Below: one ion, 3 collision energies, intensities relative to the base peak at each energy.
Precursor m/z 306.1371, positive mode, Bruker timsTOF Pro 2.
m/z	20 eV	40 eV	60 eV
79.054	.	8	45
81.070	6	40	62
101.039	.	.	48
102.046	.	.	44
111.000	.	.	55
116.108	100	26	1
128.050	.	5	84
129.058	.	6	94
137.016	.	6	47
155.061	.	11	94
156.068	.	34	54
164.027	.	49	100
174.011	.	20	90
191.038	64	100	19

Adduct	[M+H]+
Formula	C16H20ClN3O
Smiles	OCC1(CNCc2c[nH]nc2-c2ccc(Cl)cc2)CCC1
